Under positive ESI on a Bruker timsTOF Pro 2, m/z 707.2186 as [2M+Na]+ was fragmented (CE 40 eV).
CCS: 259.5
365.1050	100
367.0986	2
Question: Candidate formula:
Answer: C17H18N4O2S
